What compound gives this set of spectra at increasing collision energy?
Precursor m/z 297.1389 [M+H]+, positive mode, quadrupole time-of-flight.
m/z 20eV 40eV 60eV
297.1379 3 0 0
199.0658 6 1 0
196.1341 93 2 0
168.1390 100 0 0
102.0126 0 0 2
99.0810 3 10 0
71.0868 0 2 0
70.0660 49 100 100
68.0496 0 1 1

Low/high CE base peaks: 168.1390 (C10H18NO+) / 70.0660 (C4H8N+).
- Major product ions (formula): 196.1341 C11H18NO2+; 168.1390 C10H18NO+; 99.0810 C6H11O+; 70.0660 C4H8N+
- So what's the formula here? C13H20N4O2S
- Annotated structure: CC(C)(C)CC(=O)N1CCCC1C(=O)Nc1nncs1
